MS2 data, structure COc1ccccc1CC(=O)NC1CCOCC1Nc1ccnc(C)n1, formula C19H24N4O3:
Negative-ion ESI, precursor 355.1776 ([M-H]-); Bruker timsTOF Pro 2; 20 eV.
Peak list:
n	mz	RelativeIntensity
1	106.0423	11
2	121.0637	4
3	207.1249	100
4	233.1046	53
5	355.1776	87
CCS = 186.8
